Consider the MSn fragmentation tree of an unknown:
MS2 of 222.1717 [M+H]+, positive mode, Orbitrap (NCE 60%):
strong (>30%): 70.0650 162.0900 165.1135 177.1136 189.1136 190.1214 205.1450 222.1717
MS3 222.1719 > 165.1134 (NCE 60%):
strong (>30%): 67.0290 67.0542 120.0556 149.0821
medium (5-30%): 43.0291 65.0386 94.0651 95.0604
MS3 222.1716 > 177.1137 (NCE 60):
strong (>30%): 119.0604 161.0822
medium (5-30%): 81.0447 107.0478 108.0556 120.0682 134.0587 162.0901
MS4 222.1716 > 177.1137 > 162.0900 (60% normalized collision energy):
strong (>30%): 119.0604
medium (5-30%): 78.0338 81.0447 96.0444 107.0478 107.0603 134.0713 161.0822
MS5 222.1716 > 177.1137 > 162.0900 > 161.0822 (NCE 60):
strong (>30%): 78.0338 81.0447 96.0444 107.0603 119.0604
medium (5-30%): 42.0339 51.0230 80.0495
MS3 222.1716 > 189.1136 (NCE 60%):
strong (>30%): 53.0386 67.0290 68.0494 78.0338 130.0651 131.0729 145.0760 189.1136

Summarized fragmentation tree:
C11H20N5+ -(C3H7N)-> C8H13N4+
C11H20N5+ -(C2H7N)-> C9H13N4+ -(CH3)-> C8H10N4+ -(H)-> C8H9N4+
C11H20N5+ -(CH7N)-> C10H13N4+
1. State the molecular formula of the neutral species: C11H19N5
2. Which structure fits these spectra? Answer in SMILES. CC(C)c1cc(N2CCC(N)C2)nc(N)n1
